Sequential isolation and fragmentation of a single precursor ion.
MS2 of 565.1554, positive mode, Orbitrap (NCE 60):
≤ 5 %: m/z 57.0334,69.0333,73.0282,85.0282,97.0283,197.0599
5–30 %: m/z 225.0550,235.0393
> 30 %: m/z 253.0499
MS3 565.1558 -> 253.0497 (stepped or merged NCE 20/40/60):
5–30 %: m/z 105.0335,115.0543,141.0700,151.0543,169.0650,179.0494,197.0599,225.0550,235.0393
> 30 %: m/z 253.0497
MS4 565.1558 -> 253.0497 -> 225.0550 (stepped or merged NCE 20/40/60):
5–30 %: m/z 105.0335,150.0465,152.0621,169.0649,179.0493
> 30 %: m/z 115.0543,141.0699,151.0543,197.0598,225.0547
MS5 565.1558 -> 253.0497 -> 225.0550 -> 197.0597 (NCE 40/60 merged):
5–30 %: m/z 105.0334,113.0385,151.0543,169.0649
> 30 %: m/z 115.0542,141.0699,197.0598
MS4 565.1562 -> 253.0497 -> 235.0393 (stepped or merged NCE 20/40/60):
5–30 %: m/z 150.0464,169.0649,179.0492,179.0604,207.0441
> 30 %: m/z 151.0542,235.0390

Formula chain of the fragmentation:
C26H29O14+ -(C11H20O10)-> C15H9O4+ -(CO)-> C14H9O3+ -(CO)-> C13H9O2+
C26H29O14+ -(C11H20O10)-> C15H9O4+ -(H2O)-> C15H7O3+
- Ionization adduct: [M+H]+
- Which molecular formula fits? C26H28O14
- Superclass/class: Anthracenes / Anthraquinones
- Biosynthetic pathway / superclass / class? Polyketides > Polycyclic aromatic polyketides > Anthraquinones and anthrones
- SMILES: O=C1c2ccccc2C(=O)c2c1cc(OC1OC(COC3OCC(O)C(O)C3O)C(O)C(O)C1O)c(CO)c2O
- What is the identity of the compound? Lucidin-3-O-primveroside
- Dominant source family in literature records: Rubiaceae
